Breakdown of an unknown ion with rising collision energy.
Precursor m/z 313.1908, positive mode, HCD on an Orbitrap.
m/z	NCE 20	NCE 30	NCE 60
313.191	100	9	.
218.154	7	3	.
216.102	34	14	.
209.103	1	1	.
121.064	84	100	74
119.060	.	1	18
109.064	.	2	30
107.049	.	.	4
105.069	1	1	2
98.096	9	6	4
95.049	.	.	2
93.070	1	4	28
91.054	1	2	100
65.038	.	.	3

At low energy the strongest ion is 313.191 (C19H25N2O2+), but at high energy 91.054 (C7H7+) outgrows it.
Question: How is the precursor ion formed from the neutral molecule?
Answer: [M+H]+
Question: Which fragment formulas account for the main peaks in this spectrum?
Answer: 216.102 C13H14NO2+, 121.064 C8H9O+, 119.060 C7H7N2+, 109.064 C7H9O+, 93.070 C7H9+, 91.054 C7H7+
Question: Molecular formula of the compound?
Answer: C19H24N2O2
Question: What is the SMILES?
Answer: COc1ccccc1CN1CCCC(COc2ccncc2)C1
